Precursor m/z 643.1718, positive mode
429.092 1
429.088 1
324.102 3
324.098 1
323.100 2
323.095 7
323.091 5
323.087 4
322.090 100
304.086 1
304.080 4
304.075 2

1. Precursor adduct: [2M+H]+
2. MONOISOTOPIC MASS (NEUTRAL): 321.0813
3. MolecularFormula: C16H13F2NO4
4. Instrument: Bruker timsTOF Pro 2
5. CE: 20 eV
6. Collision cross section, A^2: 234.6
